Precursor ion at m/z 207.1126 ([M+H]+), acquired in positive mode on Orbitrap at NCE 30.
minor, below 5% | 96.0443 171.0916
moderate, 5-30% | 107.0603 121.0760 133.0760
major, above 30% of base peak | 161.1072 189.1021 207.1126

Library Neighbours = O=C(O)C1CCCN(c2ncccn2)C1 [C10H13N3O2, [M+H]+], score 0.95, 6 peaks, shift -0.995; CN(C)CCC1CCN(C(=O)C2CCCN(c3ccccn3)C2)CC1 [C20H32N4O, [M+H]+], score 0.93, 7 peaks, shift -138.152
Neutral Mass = 206.1055
Formula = C11H14N2O2
Rdbe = 6
Smiles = O=C(O)C1CCCN(c2ccccn2)C1
